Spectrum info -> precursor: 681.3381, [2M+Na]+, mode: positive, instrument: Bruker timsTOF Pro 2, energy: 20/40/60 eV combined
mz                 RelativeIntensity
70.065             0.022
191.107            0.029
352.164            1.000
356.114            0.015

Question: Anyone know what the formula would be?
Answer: C18H23N3O3
Question: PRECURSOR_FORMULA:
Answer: C36H46N6NaO6+
Question: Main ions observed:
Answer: 352.164 C18H23N3NaO3+
Question: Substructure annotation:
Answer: amide, benzene ring, pyrrolidine
Question: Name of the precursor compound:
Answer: 1-[2-(1,2,4-oxadiazol-3-yl)pyrrolidin-1-yl]-3-(2,3,5-trimethylphenoxy)propan-1-one
Question: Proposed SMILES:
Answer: Cc1cc(C)c(C)c(OCCC(=O)N2CCCC2c2ncon2)c1
